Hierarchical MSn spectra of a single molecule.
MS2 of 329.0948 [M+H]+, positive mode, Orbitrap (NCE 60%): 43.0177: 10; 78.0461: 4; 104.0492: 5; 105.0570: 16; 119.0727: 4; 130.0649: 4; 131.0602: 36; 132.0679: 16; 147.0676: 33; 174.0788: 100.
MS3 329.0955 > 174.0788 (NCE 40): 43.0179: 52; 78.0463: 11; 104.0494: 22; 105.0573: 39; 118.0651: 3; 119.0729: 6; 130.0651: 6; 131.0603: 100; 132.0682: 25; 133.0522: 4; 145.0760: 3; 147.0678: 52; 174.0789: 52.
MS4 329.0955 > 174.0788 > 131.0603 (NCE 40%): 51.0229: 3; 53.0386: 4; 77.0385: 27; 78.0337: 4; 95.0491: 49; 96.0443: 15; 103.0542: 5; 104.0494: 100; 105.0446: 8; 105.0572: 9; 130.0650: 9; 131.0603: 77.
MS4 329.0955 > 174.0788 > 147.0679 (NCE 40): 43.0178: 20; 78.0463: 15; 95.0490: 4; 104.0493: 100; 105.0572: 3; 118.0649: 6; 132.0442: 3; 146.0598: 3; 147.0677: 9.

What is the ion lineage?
C17H17N2O3S+ -(C7H7O2S)-> C10H10N2O+ -(C2H3O)-> C8H7N2+
C17H17N2O3S+ -(C7H7O2S)-> C10H10N2O+ -(CHN)-> C9H9NO+
Formula	C17H16N2O3S
Smiles	Cc1ncc(-c2ccc(NS(=O)(=O)c3ccccc3C)cc2)o1
